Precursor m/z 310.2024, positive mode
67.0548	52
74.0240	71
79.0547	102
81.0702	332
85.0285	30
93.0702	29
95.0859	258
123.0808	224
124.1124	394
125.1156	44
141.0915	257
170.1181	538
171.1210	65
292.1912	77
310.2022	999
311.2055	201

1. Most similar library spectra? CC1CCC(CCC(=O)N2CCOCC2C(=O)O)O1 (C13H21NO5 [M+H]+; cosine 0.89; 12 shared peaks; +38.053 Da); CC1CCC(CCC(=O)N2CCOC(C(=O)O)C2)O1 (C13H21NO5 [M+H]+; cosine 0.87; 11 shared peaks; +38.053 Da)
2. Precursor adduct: [M+H]+
3. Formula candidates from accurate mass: C17H27NO4 (+3.6 ppm), C12H28ClN5O2 (+6.4 ppm), C11H28N5O3P (+6.9 ppm); 15 CHNOPSFCl formulas within 10 ppm
4. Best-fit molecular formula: C17H27NO4
5. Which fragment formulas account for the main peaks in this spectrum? 170.1181 C9H16NO2+, 124.1124 C8H14N+, 81.0702 C6H9+
6. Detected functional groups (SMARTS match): carboxylic acid; amide; pyrrolidine
7. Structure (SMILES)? CC1CCC(CCC(=O)N2C(C(=O)O)CC3CCCCC32)O1
8. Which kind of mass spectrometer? Bruker timsTOF Pro 2
9. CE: 20/40/60 eV combined
10. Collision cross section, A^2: 173.3
